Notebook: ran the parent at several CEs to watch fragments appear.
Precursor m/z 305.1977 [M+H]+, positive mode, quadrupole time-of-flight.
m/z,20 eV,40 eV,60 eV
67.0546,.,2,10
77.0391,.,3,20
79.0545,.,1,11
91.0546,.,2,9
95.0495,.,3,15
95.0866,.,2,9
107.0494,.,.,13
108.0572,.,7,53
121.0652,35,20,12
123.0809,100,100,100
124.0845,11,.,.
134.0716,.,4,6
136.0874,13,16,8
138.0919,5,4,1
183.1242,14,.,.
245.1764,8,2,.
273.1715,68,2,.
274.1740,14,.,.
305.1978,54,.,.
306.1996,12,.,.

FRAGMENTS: 273.1715 C15H21N4O+; 183.1242 C8H15N4O+; 136.0874 C7H10N3+; 123.0809 C8H11O+; 121.0652 C8H9O+; 108.0572 C5H6N3+; 107.0494 C7H7O+; 95.0495 C6H7O+
FORMULA: C16H24N4O2
NAME: N-[1-(5-ethylfuran-2-yl)ethyl]-2-(methoxymethyl)-5H,6H,7H,8H-[1,2,4]triazolo[1,5-a]pyridin-6-amine
SMILES: CCc1ccc(C(C)NC2CCc3nc(COC)nn3C2)o1
